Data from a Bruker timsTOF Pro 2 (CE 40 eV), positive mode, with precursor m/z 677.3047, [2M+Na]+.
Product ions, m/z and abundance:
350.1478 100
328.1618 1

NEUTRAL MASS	327.1583
FORMULA	C18H21N3O3
